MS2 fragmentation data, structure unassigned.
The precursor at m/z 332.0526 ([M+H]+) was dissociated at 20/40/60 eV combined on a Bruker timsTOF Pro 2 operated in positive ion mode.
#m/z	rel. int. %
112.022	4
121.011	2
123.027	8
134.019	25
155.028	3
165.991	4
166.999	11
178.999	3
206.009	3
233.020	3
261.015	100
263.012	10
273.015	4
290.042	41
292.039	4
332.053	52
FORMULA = C15H13N3O2S2
SMILES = c1(-c2csc(-c3cocn3)n2)cc2c(s1)CCN(C(C)=O)C2
